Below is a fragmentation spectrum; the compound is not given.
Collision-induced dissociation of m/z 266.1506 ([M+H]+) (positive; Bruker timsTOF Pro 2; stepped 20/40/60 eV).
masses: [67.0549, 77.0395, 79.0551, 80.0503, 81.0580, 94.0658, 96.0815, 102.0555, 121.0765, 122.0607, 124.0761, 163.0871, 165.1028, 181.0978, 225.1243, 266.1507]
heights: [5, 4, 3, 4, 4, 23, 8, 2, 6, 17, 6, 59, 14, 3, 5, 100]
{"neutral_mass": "265.1426", "precursor_ion": "C13H20N3O3+", "fragments": "165.1028 C9H13N2O+; 163.0871 C9H11N2O+; 121.0765 C7H9N2+", "formula": "C13H19N3O3", "rdbe": "6", "groups": "carboxylic acid, amide, pyrimidine", "smiles": "CCN(CC(=O)O)C(=O)c1cnc(C)nc1C(C)C"}
